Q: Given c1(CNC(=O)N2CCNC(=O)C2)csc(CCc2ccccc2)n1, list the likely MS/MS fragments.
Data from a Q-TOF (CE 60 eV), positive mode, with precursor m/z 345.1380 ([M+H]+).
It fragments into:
'70.9953': 100; '91.0545': 53; '99.0556': 29; '128.0626': 30; '132.0814': 43; '161.0419': 27; '168.0814': 72; '202.0685': 48
Ion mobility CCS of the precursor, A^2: 179.0
